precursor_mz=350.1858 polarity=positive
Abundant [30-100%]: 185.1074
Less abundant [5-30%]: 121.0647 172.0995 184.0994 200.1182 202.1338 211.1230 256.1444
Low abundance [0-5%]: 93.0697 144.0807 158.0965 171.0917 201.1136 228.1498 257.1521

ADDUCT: [M+H]+
CANDIDATE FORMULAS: C18H27ClF3N (+0.3 ppm), C13H27N5O4S (+0.4 ppm), C21H23N3O2 (-1.4 ppm), C10H25F2N5O6 (+3.5 ppm); 19 CHNOPSFCl formulas within 5 ppm
FORMULA: C21H23N3O2
FRAGMENTS: 256.1444 C15H18N3O+; 202.1338 C12H16N3+; 200.1182 C12H14N3+; 185.1074 C12H13N2+; 184.0994 C12H12N2+; 172.0995 C11H12N2+; 144.0807 C10H10N+; 121.0647 C8H9O+
SMILES: CC(Oc1ccccc1)C(=O)NCCc1ccc(-c2cnn(C)c2)cc1
INSTRUMENT: Orbitrap ID-X
COLLISION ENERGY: NCE 45
